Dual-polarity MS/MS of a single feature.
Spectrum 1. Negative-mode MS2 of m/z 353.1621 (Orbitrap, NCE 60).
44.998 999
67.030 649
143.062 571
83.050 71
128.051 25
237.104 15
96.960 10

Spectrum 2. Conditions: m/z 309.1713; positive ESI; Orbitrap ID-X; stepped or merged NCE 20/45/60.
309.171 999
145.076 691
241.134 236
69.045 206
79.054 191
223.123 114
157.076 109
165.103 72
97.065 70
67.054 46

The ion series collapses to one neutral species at 308.1639 from 353.1621 as [M+HCOO]-, 308.1640 from 309.1713 as [M+H]+.
{"formula": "C18H20N4O", "fragments": "from the [M+HCOO]- precursor, 143.062 C9H7N2-; 83.050 C5H7O-; 67.030 C3H3N2-", "smiles": "C1(O)CC(Cn2cccn2)CC1Nc1ccnc2ccccc12", "name": "rac-(1R,2R)-4-[(1H-pyrazol-1-yl)methyl]-2-[(quinolin-4-yl)amino]cyclopentan-1-ol"}
